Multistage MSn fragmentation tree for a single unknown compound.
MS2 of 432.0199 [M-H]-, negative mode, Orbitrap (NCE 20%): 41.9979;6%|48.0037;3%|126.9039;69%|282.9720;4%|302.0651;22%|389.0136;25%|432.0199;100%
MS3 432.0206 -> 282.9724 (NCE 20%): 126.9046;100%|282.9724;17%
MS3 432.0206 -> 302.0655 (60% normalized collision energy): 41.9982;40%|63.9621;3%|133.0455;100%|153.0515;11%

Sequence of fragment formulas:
C18H15IN3O2- -(C8H7NO2)-> C10H8IN2-
1. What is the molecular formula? C18H16IN3O2
2. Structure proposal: COc1cccc(Nc2c(C(N)=O)cnc3c(C)cc(I)cc23)c1
